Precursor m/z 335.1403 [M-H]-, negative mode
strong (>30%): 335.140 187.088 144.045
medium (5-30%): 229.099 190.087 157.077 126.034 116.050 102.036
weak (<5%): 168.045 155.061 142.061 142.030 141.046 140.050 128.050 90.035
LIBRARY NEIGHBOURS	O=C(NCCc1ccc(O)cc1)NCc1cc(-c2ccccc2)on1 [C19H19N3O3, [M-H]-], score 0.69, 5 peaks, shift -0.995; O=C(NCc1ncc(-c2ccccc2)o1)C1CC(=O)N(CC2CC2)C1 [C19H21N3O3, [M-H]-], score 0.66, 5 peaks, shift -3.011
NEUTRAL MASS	336.1474
FORMULA	C20H20N2O3
RDBE	12
SMILES	N#Cc1cccc(C2CN(C(=O)CCc3ccc(O)cc3)CCO2)c1
INSTRUMENT	Bruker timsTOF Pro 2
COLLISION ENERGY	20/40/60 eV combined
CCS	179.7
